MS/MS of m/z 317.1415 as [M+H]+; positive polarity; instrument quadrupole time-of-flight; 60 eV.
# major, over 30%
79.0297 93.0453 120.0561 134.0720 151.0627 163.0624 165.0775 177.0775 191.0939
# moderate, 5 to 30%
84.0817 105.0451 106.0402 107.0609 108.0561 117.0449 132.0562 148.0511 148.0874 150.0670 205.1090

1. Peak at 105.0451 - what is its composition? C6H5N2+
2. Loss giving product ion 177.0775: C8H9FO
3. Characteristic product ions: 84.0817 = tetrahydropyridinium (piperidine type)
4. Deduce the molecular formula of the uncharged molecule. C16H17FN4O2
5. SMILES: NC(=O)c1ccc(N2CCC(Oc3ccc(F)cc3)CC2)nn1
